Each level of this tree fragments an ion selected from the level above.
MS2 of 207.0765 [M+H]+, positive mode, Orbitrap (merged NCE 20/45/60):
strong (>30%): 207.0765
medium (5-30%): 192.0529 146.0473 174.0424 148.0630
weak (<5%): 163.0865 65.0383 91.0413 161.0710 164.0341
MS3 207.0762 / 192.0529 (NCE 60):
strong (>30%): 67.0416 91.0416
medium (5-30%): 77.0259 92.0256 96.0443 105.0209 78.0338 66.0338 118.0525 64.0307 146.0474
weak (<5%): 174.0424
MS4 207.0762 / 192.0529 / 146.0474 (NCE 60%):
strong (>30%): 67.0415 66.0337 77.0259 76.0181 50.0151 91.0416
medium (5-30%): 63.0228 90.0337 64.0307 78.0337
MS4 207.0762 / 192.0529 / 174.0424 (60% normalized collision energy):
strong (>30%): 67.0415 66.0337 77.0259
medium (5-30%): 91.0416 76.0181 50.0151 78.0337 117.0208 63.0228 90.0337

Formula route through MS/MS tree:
C10H11N2O3+, minus CH3 gives C9H8N2O3+, minus CH2O2 gives C8H6N2O+
C10H11N2O3+, minus CH3 gives C9H8N2O3+, minus H2O gives C9H6N2O2+
{"formula": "C10H10N2O3", "smiles": "CN(C)c1nc2cccc(C(=O)O)c2o1"}
